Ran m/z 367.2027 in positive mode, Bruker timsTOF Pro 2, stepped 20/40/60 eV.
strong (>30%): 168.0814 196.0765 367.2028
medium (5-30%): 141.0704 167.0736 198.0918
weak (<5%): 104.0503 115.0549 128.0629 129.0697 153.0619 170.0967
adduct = [M+H]+
fragments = 198.0918 C13H12NO+; 196.0765 C13H10NO+; 170.0967 C12H12N+; 168.0814 C12H10N+; 167.0736 C12H9N+
formula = C22H26N2O3
smiles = Cc1nc(-c2ccccc2)ccc1C(=O)N1CC(C)OC2(CCOCC2)C1
